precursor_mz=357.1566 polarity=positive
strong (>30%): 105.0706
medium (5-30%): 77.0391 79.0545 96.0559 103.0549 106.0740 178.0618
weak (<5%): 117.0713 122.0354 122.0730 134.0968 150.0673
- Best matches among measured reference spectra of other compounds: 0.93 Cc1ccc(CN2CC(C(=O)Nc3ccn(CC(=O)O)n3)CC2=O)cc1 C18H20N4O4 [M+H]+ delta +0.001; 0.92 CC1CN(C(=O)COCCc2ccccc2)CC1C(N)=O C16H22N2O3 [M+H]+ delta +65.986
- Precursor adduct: [M+H]+
- Monoisotopic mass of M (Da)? 356.1485
- Composition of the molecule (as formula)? C18H20N4O4
- Which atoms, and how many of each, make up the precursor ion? C18H21N4O4+
- Structurally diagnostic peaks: 77.0391 = phenyl
- Structure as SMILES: O=C(O)Cn1ccc(NC(=O)C2CC(=O)N(CCc3ccccc3)C2)n1
- Which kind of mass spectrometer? Bruker timsTOF Pro 2
- CE: 60 eV
- CCS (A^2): 182.2
